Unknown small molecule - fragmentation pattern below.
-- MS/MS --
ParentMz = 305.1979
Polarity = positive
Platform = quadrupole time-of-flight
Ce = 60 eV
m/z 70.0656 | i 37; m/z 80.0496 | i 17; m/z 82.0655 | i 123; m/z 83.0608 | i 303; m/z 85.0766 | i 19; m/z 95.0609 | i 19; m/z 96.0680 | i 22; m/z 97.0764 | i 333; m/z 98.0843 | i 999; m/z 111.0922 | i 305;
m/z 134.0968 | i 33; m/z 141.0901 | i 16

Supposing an [M+H]+ ion, M works out to 305.1979 - 1.0073 = 304.1906 Da.
The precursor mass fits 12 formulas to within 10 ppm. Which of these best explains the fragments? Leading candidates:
C9H24N10S 0.0 ppm, 100%
C16H24N4O2 +2.3 ppm, 100%
C11H25ClN8 +5.1 ppm, 98%
C9H21FN10O +7.4 ppm, 100%
C11H22F2N8 -9.6 ppm, 100%
Although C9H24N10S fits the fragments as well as C16H24N4O2 does, the formula is C16H24N4O2 (+2.3 ppm, RDBE 7).
Fragment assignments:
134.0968 C9H12N+, loss of C7H13N3O2
111.0922 C6H11N2+, loss of C10H14N2O2
98.0843 C5H10N2+, loss of C11H15N2O2
97.0764 C5H9N2+, loss of C11H16N2O2
83.0608 C4H7N2+, loss of C12H18N2O2
82.0655 C5H8N+, loss of C11H17N3O2
70.0656 C4H8N+, loss of C12H17N3O2
On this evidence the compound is 2-[4-(carbamoylmethyl)piperazin-1-yl]-N-(3-ethylphenyl)acetamide (C16H24N4O2), SMILES N1(CC(N)=O)CCN(CC(=O)Nc2cccc(CC)c2)CC1.
